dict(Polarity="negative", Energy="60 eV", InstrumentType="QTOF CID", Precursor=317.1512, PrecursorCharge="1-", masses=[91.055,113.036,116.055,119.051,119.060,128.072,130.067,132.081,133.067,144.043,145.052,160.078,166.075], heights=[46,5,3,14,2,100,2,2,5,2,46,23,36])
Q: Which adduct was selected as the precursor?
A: [M-H]-
Q: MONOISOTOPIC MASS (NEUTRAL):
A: 318.1580
Q: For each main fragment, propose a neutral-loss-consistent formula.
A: 166.075 C8H10N2O2-, 160.078 C10H10NO-, 133.067 C9H9O-, 128.072 C6H10NO2-, 119.051 C8H7O-, 113.036 C4H5N2O2-, 91.055 C7H7-
Q: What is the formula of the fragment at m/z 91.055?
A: C7H7-
Q: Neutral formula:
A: C17H22N2O4
Q: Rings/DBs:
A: 8
Q: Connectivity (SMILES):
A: Cc1ccc(C(=O)N(C)CC(=O)N2CCCC(C(=O)O)C2)cc1
